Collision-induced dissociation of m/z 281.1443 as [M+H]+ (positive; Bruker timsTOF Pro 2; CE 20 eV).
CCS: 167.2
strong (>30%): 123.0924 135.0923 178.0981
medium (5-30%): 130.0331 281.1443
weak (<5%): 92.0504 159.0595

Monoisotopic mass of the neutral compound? 280.1358. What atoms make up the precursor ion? C13H21N4OS+. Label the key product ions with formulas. 178.0981 C9H12N3O+, 135.0923 C8H11N2+, 123.0924 C7H11N2+. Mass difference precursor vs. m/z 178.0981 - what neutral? C4H9NS. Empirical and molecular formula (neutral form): C13H20N4OS. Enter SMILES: CN(C)c1ncccc1CNC(=O)N1CCSCC1.
